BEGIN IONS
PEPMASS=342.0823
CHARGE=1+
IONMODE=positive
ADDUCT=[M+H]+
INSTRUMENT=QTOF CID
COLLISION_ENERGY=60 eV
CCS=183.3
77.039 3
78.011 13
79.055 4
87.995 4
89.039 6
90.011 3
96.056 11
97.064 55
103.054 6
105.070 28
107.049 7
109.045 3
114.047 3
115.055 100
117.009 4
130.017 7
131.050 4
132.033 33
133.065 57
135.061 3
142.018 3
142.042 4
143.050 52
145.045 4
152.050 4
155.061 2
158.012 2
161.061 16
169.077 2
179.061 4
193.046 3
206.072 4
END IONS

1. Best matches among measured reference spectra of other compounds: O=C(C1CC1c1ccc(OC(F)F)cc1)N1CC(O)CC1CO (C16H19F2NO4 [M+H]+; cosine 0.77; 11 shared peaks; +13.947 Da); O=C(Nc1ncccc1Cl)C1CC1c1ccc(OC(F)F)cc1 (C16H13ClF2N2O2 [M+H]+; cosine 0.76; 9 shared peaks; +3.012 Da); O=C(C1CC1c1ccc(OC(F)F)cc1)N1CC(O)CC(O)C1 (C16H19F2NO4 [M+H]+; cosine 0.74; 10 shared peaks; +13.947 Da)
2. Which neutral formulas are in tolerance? C15H14ClF2N3O2 (+2.2 ppm), C7H19Cl2F2N7S (-5.1 ppm), C11H20Cl2F3NO3 (-6.5 ppm), C12H18ClF2N3O2S (-7.6 ppm), C8H19ClF2N3O5P (+9.2 ppm); 89 CHNOPSFCl formulas within 10 ppm
3. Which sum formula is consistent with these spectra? C15H14ClF2N3O2
4. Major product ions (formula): 161.061 C10H9O2+, 143.050 C10H7O+, 133.065 C9H9O+, 132.033 C4H7ClN3+, 115.055 C9H7+, 107.049 C7H7O+, 105.070 C8H9+, 96.056 C4H6N3+
5. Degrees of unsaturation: 9
6. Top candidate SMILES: Cn1cc(Cl)c(NC(=O)C2CC2c2ccc(OC(F)F)cc2)n1
